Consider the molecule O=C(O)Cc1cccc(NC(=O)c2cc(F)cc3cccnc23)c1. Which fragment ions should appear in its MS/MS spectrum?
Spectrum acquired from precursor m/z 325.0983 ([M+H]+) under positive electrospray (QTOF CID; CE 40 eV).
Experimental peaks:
307.088 94
261.081 21
174.036 999
146.041 310
126.035 21
Collision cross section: 176.9
